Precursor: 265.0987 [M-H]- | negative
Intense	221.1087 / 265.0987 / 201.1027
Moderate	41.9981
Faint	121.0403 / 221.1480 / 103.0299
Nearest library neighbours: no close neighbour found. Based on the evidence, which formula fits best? C13H15FN2O3. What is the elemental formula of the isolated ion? C13H14FN2O3-. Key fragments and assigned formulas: 221.1087 C12H14FN2O-; 201.1027 C12H13N2O-; 121.0403 C6H5N2O-; 41.9981 CNO-. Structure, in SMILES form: FC1CCCCC1NC(=O)c1cncc(C(=O)O)c1. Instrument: Orbitrap ID-X. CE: NCE 20/30/60 merged.
